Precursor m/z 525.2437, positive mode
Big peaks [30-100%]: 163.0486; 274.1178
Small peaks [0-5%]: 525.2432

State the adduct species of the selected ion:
[2M+Na]+
Neutral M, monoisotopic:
251.1270
Provide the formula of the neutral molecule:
C12H17N3O3
Can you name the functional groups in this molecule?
carboxylic acid, amide, pyrazole
2D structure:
Cc1cc(C(=O)N(C2CC2)C(C)C(=O)O)nn1C
Title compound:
2-[N-cyclopropyl-1-(1,5-dimethyl-1H-pyrazol-3-yl)formamido]propanoic acid
Instrument:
Bruker timsTOF Pro 2
CE:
stepped 20/40/60 eV
Collision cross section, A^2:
223.2
